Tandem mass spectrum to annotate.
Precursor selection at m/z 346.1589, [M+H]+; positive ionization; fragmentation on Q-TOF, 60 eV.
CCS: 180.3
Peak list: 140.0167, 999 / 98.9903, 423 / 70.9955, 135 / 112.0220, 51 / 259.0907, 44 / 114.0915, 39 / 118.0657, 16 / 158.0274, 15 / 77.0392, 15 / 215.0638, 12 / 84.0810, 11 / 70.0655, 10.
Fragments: 259.0907 C14H15N2OS+, 140.0167 C6H6NOS+, 114.0915 C6H12NO+, 112.0220 C5H6NS+
Formula: C18H23N3O2S
Rdbe: 9
Smiles: Cc1nc(C(=O)N(CCN2CCOCC2)c2ccccc2)c(C)s1
Name: 2,5-dimethyl-N-[2-(morpholin-4-yl)ethyl]-N-phenyl-1,3-thiazole-4-carboxamide
